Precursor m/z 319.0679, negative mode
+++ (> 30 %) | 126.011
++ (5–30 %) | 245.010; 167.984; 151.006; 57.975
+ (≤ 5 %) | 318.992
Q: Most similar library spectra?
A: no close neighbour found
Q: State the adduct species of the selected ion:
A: [M-H]-
Q: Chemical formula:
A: C16H17ClN2OS
Q: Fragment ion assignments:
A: 57.975 CNS-
Q: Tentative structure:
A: COc1ccc(CCNC(=S)Nc2cccc(Cl)c2)cc1
Q: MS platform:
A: Orbitrap ID-X
Q: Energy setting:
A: 30% (normalized)
